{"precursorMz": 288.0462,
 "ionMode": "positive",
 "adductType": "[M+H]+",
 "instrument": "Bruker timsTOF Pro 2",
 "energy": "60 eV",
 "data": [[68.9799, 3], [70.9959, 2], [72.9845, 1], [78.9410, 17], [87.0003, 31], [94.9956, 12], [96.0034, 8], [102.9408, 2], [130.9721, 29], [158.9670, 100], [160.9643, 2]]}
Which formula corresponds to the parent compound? C12H14ClNO3S. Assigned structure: Cc1csc(C(=O)N2CC(C)C(C(=O)O)C2)c1Cl. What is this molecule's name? rac-(3R,4R)-1-(3-chloro-4-methylthiophene-2-carbonyl)-4-methylpyrrolidine-3-carboxylic acid.
